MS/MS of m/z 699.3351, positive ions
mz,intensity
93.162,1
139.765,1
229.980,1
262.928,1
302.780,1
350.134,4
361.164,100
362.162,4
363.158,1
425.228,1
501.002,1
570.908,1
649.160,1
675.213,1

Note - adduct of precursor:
[2M+Na]+
Neutral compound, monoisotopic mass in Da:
338.1743
So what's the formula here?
C19H22N4O2
MS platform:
Bruker timsTOF Pro 2
Which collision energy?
20 eV
CCS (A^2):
271.1
